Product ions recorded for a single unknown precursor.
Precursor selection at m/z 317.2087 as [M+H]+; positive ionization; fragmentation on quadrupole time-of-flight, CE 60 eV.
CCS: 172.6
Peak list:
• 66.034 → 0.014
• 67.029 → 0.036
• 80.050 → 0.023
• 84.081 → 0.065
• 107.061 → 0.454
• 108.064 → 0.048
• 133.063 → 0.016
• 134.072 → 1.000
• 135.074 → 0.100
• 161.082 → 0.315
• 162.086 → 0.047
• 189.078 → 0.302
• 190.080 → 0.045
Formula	C16H24N6O
Smiles	Cc1cc(C)n2nc(CC(=O)N3CCC(N(C)C)CC3)nc2n1
